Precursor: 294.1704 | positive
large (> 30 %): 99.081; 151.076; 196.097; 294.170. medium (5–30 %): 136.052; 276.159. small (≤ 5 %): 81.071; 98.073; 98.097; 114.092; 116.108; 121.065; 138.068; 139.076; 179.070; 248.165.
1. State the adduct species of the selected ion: [M+H]+
2. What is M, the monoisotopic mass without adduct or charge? 293.1627
3. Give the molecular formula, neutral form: C16H23NO4
4. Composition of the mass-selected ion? C16H24NO4+
5. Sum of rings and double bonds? 6
6. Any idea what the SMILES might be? COc1cc(C)ccc1OCC(=O)NCC1(C)CCCO1
7. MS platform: Bruker timsTOF Pro 2
8. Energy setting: 20 eV
9. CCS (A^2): 170.1
